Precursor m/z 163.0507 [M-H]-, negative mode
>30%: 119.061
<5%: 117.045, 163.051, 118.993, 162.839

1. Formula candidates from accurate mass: C8H8N2O2 (-3.7 ppm)
2. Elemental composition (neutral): C8H8N2O2
3. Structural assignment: O=C(O)c1cncnc1C1CC1
4. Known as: 4-cyclopropylpyrimidine-5-carboxylic acid
5. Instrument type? Orbitrap ID-X
6. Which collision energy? 20% (normalized)
